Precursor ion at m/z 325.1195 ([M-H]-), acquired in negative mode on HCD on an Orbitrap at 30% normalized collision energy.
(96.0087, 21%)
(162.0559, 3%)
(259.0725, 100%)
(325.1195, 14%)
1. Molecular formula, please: C18H18N2O4
2. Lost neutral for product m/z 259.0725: C5H6
3. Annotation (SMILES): C1C2C=CC1C1C(=O)N(NC(=O)c3ccc(OCC)cc3)C(=O)C21
